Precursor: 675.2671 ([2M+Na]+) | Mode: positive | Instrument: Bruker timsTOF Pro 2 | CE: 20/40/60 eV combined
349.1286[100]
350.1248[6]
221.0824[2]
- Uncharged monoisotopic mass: 326.1379
- Formula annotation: C17H18N4O3
- Report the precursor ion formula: C34H36N8NaO6+
- Anyone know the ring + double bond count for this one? 11
- Give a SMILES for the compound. c12ccccn1c(CNC(=O)Cc1ccc(OC)c(OC)c1)nn2
